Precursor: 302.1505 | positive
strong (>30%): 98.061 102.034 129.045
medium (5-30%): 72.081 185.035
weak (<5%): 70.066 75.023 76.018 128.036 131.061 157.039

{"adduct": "[M+H]+", "candidate_formulas": "C16H19N3O3 (+1.9 ppm), C14H21F2N3S (+2.7 ppm), C11H25FNO5P (-7.4 ppm), C11H25F2N3S2 (-8.5 ppm), C10H24ClN3O5 (+9.2 ppm); 30 CHNOPSFCl formulas within 10 ppm", "formula": "C16H19N3O3", "rdbe": "9", "smiles": "CCOC(=O)c1[nH]c2ccccc2c1NC(=O)N1CCCC1", "instrument": "Bruker timsTOF Pro 2", "collision_energy": "60 eV", "ccs": "171.4"}
